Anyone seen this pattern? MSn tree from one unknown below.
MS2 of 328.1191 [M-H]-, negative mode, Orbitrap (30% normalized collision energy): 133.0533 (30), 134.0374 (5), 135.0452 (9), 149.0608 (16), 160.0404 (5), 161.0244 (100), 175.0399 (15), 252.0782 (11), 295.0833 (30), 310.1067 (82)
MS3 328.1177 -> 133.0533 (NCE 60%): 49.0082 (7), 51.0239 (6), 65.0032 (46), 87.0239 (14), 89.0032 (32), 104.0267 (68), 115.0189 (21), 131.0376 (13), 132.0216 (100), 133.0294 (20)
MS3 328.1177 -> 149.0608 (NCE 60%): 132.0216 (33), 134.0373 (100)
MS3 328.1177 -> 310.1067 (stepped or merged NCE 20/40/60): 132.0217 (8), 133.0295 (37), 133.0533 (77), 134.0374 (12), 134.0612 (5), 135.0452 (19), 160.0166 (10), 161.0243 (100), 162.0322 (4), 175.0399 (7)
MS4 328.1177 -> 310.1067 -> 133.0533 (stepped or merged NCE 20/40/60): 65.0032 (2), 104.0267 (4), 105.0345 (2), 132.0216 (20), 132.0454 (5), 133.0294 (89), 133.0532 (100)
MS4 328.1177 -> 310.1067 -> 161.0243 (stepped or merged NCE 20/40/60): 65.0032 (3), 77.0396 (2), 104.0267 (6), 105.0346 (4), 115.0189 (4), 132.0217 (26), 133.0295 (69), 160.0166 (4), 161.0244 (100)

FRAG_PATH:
C18H18NO5- -(C10H11O4)-> C8H7NO-
C18H18NO5- -(C9H9NO3)-> C9H9O2-
C18H18NO5- -(H2O)-> C18H16NO4- -(C10H9O3)-> C8H7NO-
C18H18NO5- -(H2O)-> C18H16NO4- -(C9H11NO)-> C9H5O3-
Molecular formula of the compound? C18H19NO5
Inferred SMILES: COc1cc(C=CC(=O)NCC(O)c2ccc(O)cc2)ccc1O
Compound: N-trans-Feruloyloctopamine
